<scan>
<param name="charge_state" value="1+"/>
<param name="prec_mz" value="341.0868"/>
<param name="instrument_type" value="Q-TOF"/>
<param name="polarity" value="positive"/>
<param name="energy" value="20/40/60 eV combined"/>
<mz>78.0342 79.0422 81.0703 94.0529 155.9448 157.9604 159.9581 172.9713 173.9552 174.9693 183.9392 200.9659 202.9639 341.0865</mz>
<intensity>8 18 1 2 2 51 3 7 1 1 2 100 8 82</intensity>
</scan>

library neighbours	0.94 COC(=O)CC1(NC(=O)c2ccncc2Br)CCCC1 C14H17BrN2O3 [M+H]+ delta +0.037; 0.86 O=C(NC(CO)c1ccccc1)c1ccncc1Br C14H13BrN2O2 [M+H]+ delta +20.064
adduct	[M+H]+
formula	C15H21BrN2O2
precursor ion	C15H22BrN2O2+
fragments	200.9659 C6H6BrN2O+, 172.9713 C5H6BrN2+, 157.9604 C5H5BrN+, 79.0422 C5H5N+, 78.0342 C5H4N+
smiles	CC(CO)(NC(=O)c1ccncc1Br)C1CCCCC1
